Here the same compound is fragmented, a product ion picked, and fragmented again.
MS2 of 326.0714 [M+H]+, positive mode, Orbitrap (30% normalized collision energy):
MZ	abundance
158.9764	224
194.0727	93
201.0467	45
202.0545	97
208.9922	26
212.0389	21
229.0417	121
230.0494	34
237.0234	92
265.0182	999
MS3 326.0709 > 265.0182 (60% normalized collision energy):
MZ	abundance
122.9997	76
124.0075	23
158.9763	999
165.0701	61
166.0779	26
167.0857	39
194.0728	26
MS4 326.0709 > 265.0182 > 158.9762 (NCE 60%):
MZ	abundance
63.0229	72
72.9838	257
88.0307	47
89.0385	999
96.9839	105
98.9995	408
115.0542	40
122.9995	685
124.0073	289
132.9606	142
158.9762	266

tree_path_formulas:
C16H18Cl2NO2+ -(C2H7NO)-> C14H11Cl2O+ -(C7H6O)-> C7H5Cl2+
What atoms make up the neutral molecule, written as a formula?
C16H17Cl2NO2
SMILES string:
OCCNCc1cccc(OCc2ccc(Cl)cc2Cl)c1
